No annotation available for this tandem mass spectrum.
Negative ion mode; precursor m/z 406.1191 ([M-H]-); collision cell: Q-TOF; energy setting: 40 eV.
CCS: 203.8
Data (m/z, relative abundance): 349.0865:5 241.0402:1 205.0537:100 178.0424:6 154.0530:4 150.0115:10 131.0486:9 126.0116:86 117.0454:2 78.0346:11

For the [M-H]- case the neutral comes to 406.1191 + 1.0073 = 407.1264 Da.
Mass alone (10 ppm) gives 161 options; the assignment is C20H18ClN7O, error +0.6 ppm, RDBE 15.
Interpreting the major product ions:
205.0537 C11H10ClN2-, loss of C9H7N5O
154.0530 C10H6N2-, loss of C10H11ClN5O
78.0346 C5H4N-, loss of C15H13ClN6O
Best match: CCc1c(C(=O)Nc2cccc(-c3nnnn3C)c2)cnn1-c1cccc(Cl)c1 [C20H18ClN7O]
